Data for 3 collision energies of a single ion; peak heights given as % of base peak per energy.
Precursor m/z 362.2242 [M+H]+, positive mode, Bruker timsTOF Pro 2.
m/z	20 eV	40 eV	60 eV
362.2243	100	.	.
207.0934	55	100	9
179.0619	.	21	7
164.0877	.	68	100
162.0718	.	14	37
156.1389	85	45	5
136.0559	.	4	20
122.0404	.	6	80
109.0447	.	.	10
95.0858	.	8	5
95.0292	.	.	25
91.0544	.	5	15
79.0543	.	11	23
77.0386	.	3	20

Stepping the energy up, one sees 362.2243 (C20H29FN3O2+) lose its lead to 164.0877 (C10H11FN+).
Question: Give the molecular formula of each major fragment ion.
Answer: 207.0934 C11H12FN2O+; 179.0619 C9H8FN2O+; 164.0877 C10H11FN+; 162.0718 C10H9FN+; 156.1389 C9H18NO+; 136.0559 C8H7FN+; 122.0404 C7H5FN+; 95.0292 C6H4F+
Question: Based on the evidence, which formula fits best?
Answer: C20H28FN3O2
Question: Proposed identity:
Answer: 3-cyclobutyl-N-[1-(4-fluorophenyl)pyrrolidin-3-yl]-3-(methoxymethyl)azetidine-1-carboxamide
Question: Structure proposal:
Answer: C1N(C(=O)NC2CCN(c3ccc(F)cc3)C2)CC1(COC)C1CCC1
